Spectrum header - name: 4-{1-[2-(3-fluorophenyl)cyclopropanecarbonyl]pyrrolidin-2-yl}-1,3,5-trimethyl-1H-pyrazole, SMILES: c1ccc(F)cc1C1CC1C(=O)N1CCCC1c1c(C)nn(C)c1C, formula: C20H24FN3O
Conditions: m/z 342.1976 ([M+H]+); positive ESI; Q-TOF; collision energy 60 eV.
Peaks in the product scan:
# m/z|I(rel)|assignment
173.051|0.06|
163.123|0.04|C10H15N2+
163.055|0.10|C10H8FO+
149.108|0.03|
147.092|0.07|
145.046|1.00|C10H6F+
135.061|0.53|C9H8F+
133.076|0.04|C8H9N2+
133.046|0.27|C9H6F+
125.039|0.15|C10H5+
123.092|0.05|C7H11N2+
115.055|0.58|C9H7+
111.092|0.05|C6H11N2+
109.045|0.26|C7H6F+
107.073|0.03|C7H9N+
70.065|0.31|C4H8N+
Ion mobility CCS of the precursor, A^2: 189.2
